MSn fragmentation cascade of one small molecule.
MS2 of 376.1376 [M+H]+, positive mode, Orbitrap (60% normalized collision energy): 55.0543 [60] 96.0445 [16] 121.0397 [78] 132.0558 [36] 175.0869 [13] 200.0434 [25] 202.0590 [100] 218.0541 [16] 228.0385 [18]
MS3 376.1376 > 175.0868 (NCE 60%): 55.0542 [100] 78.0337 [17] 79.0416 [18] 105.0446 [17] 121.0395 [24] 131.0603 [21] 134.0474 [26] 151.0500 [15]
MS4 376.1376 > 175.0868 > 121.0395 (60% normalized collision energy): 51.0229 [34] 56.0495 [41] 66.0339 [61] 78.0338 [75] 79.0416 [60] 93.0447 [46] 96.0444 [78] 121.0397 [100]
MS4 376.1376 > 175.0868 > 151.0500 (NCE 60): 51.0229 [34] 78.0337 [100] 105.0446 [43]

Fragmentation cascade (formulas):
C18H17F3N5O+ -(C8H6F3N3)-> C10H11N2O+ -(C4H6)-> C6H5N2O+
- Elemental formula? C18H16F3N5O
- In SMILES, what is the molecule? Cn1c(C(F)(F)F)nc2cncc(C(=O)N(CC3CC3)c3cccnc3)c21
